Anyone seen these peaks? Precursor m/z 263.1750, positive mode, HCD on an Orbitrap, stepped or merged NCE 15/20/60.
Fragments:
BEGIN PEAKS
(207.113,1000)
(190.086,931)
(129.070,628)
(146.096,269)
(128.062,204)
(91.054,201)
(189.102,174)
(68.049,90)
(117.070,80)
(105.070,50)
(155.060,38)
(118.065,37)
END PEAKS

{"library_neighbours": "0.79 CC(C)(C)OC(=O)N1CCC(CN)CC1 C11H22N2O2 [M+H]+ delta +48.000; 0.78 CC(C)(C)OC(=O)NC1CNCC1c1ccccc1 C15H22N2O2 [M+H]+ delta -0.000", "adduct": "[M+H]+", "candidate_formulas": "C15H22N2O2 (-1.5 ppm), C10H23ClN6 (+1.7 ppm), C8H22N8S (-4.2 ppm), C8H19FN8O (+4.3 ppm)", "formula": "C15H22N2O2", "fragments": "207.113 C11H15N2O2+; 190.086 C11H12NO2+; 146.096 C10H12N+; 129.070 C10H9+; 128.062 C10H8+", "smiles": "CC(C)(C)OC(=O)N1CC(N)C(c2ccccc2)C1", "name": "tert-butyl (3S,4R)-3-amino-4-phenylpyrrolidine-1-carboxylate"}
